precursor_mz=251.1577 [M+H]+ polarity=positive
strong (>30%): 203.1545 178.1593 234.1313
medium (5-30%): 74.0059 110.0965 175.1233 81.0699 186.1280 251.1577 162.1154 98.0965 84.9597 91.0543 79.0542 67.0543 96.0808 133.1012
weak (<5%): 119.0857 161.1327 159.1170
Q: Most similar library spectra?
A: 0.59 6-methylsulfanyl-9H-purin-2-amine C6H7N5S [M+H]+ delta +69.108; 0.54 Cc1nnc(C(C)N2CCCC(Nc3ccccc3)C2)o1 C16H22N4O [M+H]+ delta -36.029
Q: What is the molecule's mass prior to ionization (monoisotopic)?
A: 250.1504
Q: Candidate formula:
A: C14H22N2S
Q: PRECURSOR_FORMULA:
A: C14H23N2S+
Q: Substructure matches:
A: thioether
Q: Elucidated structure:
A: CSC1=NC2(CCCCC2)C2=C(CCCC2)N1
Q: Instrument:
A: Orbitrap ID-X
Q: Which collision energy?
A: 45% (normalized)
